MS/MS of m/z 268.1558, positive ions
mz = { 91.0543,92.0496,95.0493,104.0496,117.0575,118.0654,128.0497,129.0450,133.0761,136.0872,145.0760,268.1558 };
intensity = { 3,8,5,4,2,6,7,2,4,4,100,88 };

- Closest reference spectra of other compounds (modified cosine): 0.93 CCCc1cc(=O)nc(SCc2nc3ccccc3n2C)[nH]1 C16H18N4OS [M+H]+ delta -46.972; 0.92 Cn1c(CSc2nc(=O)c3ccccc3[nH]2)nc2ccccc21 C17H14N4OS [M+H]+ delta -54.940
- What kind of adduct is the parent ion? [M+H]+
- Neutral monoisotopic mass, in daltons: 267.1484
- Which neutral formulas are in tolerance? C15H17N5 (+0.5 ppm), C11H22FNO5 (+1.2 ppm), C7H21N7O2S (+2.9 ppm); 5 CHNOPSFCl formulas within 5 ppm
- Elemental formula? C15H17N5
- Compute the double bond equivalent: 10
- Molecular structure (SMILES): Cc1cc(C)nc(NCc2nc3ccccc3n2C)n1
- Instrument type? Orbitrap ID-X
- Energy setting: NCE 15/20/30/60 merged
